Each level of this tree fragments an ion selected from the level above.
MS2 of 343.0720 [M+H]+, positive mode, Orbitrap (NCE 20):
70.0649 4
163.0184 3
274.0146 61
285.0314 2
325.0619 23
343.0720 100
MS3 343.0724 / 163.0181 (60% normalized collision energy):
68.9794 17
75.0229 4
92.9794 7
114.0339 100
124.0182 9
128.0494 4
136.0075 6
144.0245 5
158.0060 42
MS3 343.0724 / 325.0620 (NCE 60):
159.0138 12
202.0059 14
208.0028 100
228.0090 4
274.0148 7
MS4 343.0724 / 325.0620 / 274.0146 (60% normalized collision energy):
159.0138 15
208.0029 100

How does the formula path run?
C15H14F3N2O2S+, minus H2O gives C15H12F3N2OS+, minus CH6FN gives C14H6F2NOS+
What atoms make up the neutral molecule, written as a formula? C15H13F3N2O2S. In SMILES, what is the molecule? CC1(O)CN(C(=O)c2nc(-c3cccc(C(F)(F)F)c3)cs2)C1.
